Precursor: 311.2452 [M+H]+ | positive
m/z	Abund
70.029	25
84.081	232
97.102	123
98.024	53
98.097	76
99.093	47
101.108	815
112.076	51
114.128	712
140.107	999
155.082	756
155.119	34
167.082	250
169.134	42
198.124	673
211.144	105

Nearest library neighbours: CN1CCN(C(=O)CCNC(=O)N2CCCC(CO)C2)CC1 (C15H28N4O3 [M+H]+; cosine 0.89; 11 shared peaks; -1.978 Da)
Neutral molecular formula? C16H30N4O2
Parent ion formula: C16H31N4O2+
Give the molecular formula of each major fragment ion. 198.124 C9H16N3O2+; 167.082 C8H11N2O2+; 155.082 C7H11N2O2+; 140.107 C8H14NO+; 114.128 C7H16N+; 101.108 C5H13N2+; 97.102 C7H13+; 84.081 C5H10N+
Proposed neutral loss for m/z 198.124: C7H15N
Any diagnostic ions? 84.081 = tetrahydropyridinium (piperidine type)
What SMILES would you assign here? CN1CCN(C(=O)CCNC(=O)N2CCCC(C)(C)C2)CC1
Instrument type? Bruker timsTOF Pro 2
Collision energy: 40 eV
